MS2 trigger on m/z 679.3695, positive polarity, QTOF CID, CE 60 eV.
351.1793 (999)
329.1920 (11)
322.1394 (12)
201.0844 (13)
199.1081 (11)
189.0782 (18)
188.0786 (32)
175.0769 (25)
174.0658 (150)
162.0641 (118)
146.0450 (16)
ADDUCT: [2M+Na]+
FORMULA: C18H24N4O2
FRAGMENTS: 351.1793 C18H24N4NaO2+, 188.0786 C8H11N3NaO+, 174.0658 C9H8N3O+, 162.0641 C6H9N3NaO+
RDBE: 9
SMILES: CCOc1ccccc1N1CCN(C(=O)c2c[nH]c(CC)n2)CC1
